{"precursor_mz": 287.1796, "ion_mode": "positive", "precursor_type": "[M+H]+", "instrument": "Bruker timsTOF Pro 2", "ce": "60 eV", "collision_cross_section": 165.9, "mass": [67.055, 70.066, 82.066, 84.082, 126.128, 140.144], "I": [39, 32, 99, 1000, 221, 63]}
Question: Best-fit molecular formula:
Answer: C14H26N2O2S
Question: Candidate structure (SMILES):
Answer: CC(C)(C#N)CS(=O)(=O)N1CCCC(C(C)(C)C)C1
